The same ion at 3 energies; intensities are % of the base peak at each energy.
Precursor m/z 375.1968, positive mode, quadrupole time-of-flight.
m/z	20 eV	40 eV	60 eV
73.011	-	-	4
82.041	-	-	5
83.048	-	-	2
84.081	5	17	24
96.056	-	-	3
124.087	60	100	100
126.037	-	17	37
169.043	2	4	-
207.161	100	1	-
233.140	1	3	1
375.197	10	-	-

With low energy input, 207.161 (C11H19N4+) is the prominent product ion; with high energy input, 124.087 (C6H10N3+) is.
ADDUCT	[M+H]+
FRAGMENTS	207.161 C11H19N4+, 126.037 C6H8NS+, 124.087 C6H10N3+, 84.081 C5H10N+
FORMULA	C18H26N6OS
SMILES	Cc1cnc(C(C)NC(=O)N2CCCCC2c2nnc3n2CCCC3)s1
